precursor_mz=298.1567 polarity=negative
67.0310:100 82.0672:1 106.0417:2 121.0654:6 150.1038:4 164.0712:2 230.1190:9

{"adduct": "[M-H]-", "formula": "C17H21N3O2", "smiles": "CCc1ccc(C(=O)N2CCC(n3ccnc3)CC2)c(O)c1", "instrument": "Bruker timsTOF Pro 2", "collision_energy": "40 eV", "ccs": "177.7"}
